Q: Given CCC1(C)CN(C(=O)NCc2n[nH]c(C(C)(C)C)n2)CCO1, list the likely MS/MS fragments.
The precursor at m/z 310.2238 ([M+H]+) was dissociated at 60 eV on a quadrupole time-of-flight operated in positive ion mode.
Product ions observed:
**<5%** 80.0506 [C5H6N+], 93.0705 [C7H9+]
**5-30%** 70.0655 [C4H8N+], 82.0410 [C3H4N3+], 82.0657 [C5H8N+], 87.0811 [C5H11O+], 88.0398 [C3H6NO2+], 94.0656 [C6H8N+], 95.0727 [C6H9N+], 108.0805 [C7H10N+], 110.0962 [C7H12N+], 123.0797 [C8H11O+], 130.1240 [C7H16NO+]
**>30%** 70.0293 [C3H4NO+], 84.0815 [C5H10N+], 138.1031 [C7H12N3+]
